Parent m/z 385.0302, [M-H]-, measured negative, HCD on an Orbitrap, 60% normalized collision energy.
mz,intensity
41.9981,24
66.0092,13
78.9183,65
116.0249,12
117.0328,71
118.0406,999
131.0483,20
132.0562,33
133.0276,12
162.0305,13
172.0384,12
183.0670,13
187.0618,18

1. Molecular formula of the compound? C17H15BrN4O2
2. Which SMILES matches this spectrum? O=C(c1ccc2[nH]cnc2n1)N1CCOC(c2ccc(Br)cc2)C1
